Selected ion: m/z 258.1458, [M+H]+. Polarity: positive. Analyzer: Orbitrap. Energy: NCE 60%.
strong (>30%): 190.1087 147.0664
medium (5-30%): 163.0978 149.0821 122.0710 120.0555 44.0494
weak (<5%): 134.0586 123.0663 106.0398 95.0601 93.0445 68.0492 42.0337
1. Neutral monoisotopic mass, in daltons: 257.1389
2. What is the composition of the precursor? C12H16N7+
3. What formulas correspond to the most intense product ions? 190.1087 C9H12N5+; 149.0821 C7H9N4+; 147.0664 C7H7N4+; 95.0601 C5H7N2+; 44.0494 C2H6N+
4. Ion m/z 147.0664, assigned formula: C7H7N4+
5. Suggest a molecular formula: C12H15N7
6. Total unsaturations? 9
7. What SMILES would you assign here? Cc1nc(NCCn2cccn2)c2cnn(C)c2n1
